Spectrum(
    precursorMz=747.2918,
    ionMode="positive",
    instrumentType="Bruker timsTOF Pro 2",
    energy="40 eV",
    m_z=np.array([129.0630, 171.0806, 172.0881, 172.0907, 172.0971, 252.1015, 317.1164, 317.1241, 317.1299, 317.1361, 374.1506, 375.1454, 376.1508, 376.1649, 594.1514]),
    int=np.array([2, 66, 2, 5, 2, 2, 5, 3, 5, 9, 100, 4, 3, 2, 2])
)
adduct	[2M+H]+
formula	C22H19N3O3
rdbe	15
smiles	COc1ccc2cc(CN(C)C(=O)c3cc(-c4cccnc4)on3)ccc2c1
